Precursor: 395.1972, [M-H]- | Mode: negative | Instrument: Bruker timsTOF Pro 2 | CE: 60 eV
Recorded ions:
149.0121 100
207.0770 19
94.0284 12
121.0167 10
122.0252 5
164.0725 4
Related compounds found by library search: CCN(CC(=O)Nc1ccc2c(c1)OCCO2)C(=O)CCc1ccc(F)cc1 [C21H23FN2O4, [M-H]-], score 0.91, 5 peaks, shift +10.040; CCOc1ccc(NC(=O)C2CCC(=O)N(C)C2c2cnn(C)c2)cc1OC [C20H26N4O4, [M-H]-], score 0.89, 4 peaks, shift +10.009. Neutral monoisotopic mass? 396.2049. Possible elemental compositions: C15H32N4O6S (+0.6 ppm), C23H28N2O4 (-1.1 ppm), C12H29F4N6O2P (+4.8 ppm), C11H25F5N8O2 (+6.1 ppm), C15H30ClF5N4 (-8.7 ppm); 74 CHNOPSFCl formulas within 10 ppm. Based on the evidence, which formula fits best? C23H28N2O4. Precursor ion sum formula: C23H27N2O4-. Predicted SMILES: CCN(CC(=O)Nc1ccc2c(c1)OCCO2)C(=O)CCc1ccc(C)cc1C.
